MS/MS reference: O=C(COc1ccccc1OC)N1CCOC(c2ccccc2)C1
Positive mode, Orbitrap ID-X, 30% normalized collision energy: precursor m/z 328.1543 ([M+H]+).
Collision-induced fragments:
328.154	30	C19H22NO4+
176.107	100	C11H14NO+
164.107	43	C10H14NO+
162.091	16	C10H12NO+
146.096	47	C10H12N+
137.060	50	C8H9O2+
125.060	21	C7H9O2+
122.036	18	C7H6O2+
